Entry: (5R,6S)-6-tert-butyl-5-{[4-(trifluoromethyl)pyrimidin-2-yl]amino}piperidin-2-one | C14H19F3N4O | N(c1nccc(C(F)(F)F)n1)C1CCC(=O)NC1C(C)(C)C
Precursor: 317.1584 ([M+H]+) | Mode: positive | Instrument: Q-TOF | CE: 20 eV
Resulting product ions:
low, 0-5% | 109.1019 [C8H13+]	202.0590 [C8H7F3N3+]	244.0697 [C10H9F3N3O+]	299.1488 [C14H18F3N4+]
mid, 5-30% | 84.0450 [C4H6NO+]	98.0606 [C5H8NO+]	154.1231 [C9H16NO+]	164.0436 [C5H5F3N3+]	300.1343 [C14H17F3N3O+]
high, 30-100% | 230.0541 [C9H7F3N3O+]	317.1590 [C14H20F3N4O+]
Collision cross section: 167.2
